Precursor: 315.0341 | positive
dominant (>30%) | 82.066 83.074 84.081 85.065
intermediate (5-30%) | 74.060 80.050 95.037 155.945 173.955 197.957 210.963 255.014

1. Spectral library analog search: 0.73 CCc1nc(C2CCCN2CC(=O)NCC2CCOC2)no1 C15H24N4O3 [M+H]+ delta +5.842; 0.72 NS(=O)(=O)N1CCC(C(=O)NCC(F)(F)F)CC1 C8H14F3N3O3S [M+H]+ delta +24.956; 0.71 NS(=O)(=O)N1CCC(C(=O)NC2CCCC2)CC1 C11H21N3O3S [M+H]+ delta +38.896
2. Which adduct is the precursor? [M+H]+
3. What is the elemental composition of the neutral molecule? C12H15BrN2O3
4. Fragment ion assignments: 173.955 C5H5BrNO+, 155.945 C5H3BrN+, 85.065 C5H9O+, 84.081 C5H10N+, 83.074 C5H9N+, 82.066 C5H8N+, 80.050 C5H6N+, 74.060 C3H8NO+
5. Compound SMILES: C1C(Oc2cncc(Br)c2)CCN1CC(=O)OC
6. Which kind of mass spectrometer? Bruker timsTOF Pro 2
7. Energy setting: 60 eV
8. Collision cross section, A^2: 167.8
